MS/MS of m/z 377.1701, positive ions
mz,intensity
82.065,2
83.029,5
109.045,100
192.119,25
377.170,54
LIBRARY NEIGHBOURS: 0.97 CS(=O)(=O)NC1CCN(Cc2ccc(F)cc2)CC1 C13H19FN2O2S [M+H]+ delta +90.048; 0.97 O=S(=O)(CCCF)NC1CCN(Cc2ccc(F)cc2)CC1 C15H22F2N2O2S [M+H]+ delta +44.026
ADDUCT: [M+H]+
FORMULA: C20H25FN2O2S
FRAGMENTS: 192.119 C12H15FN+; 109.045 C7H6F+
DIAGNOSTIC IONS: 109.045 = fluorobenzyl
RDBE: 9
SMILES: C1(NS(=O)(=O)c2ccc(CC)cc2)CCN(Cc2ccccc2F)CC1
INSTRUMENT: Bruker timsTOF Pro 2
COLLISION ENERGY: 20/40/60 eV combined
CCS: 189.0
